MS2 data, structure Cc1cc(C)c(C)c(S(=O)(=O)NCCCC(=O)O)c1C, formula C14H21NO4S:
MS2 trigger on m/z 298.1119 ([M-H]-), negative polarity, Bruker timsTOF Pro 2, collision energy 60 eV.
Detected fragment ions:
78.9731[100]; 77.9655[13]; 63.9631[10]
CCS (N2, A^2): 169.3
